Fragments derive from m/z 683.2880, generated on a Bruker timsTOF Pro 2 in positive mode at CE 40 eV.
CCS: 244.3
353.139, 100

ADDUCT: [2M+Na]+
FORMULA: C17H19FN4O2
PRECURSOR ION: C34H38F2N8NaO4+
